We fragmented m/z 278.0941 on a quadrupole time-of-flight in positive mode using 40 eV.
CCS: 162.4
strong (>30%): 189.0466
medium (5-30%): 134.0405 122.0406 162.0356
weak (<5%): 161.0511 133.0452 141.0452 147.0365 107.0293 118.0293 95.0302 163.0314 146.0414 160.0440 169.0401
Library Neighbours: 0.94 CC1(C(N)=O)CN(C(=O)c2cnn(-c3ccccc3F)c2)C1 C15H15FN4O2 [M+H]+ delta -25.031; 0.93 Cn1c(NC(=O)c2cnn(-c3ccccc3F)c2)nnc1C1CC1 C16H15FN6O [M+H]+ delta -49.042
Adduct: [M+H]+
Neutral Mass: 277.0863
Formula: C13H12FN3O3
Fragments: 189.0466 C10H6FN2O+, 161.0511 C9H6FN2+, 141.0452 C9H5N2+
Smiles: O=C(O)CCNC(=O)c1cnn(-c2ccccc2F)c1
